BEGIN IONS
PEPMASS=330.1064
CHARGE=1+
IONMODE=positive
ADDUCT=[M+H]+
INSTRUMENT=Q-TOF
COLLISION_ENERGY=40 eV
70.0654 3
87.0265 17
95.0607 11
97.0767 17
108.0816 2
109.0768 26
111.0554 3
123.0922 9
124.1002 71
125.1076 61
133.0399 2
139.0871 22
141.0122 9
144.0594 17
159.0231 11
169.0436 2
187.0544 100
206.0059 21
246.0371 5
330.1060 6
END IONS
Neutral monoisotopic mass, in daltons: 329.0980. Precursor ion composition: C12H20N5O2S2+. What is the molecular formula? C12H19N5O2S2. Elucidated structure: c1(C(C)C)nnc(NS(=O)(=O)c2c(C)nn(CC)c2C)s1. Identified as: 1-ethyl-3,5-dimethyl-N-[5-(propan-2-yl)-1,3,4-thiadiazol-2-yl]-1H-pyrazole-4-sulfonamide.
